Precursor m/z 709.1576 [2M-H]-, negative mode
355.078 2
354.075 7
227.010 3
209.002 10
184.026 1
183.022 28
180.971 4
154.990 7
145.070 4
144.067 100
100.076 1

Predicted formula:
C16H18ClNO6
Which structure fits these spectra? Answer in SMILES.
Clc1cc(CC(=O)N2CCOC(CC(=O)O)C2)cc2c1OCCO2
Instrument:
Bruker timsTOF Pro 2
Collision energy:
60 eV
CCS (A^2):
240.8
